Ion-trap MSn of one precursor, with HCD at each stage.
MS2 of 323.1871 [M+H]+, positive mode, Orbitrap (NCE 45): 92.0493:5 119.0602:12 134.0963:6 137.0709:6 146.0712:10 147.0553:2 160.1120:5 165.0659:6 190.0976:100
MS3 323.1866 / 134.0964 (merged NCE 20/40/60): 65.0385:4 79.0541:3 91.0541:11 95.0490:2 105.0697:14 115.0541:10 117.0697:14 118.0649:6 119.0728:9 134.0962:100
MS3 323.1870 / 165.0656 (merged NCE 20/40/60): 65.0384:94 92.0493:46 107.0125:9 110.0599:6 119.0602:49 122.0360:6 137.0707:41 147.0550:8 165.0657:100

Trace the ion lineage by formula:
C19H23N4O+, minus C10H11N3O gives C9H12N+
Determine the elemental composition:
C19H22N4O
Proposed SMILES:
O=C(NCCN1CCc2ccccc2C1)c1cc(C2CC2)ncn1
